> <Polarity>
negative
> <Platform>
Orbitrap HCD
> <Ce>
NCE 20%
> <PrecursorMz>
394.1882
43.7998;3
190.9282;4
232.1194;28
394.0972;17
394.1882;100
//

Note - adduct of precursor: [M-H]-
Suggest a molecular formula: C21H25N5O3
Neutral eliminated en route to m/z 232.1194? C10H10O2
Annotated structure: CCCc1cc(=O)nc(-n2nc(C)cc2NC(=O)CCc2ccc(OC)cc2)[nH]1
